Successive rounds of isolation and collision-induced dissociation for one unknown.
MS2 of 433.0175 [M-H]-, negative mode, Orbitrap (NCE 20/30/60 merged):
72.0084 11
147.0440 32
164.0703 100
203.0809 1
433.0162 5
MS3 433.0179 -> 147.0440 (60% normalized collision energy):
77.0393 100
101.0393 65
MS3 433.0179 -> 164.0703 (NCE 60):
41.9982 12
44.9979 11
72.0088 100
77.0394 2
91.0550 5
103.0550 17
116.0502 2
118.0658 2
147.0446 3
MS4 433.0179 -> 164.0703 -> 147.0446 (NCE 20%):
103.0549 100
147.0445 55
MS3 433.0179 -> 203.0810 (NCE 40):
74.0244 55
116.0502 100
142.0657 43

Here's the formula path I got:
C20H15Cl2N2O3S- -(C11H8Cl2N2OS)-> C9H7O2-
What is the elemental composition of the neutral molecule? C20H16Cl2N2O3S. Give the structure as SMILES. O=C(Cc1csc(-c2c(Cl)cccc2Cl)n1)NC(Cc1ccccc1)C(=O)O.
